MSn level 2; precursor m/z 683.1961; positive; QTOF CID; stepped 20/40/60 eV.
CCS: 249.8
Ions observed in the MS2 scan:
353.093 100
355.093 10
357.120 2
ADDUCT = [2M+Na]+
FORMULA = C17H18N2O3S
